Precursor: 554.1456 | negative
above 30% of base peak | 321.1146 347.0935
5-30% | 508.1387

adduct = [M+HCOO]-
formula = C26H19F4N5O2
smiles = Cc1cnc(-c2ccc(-c3ccc(NC(=O)Nc4cccc(C(F)(F)F)c4)cc3F)c3c2C(=O)NC3)[nH]1
instrument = Orbitrap ID-X
collision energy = NCE 20%
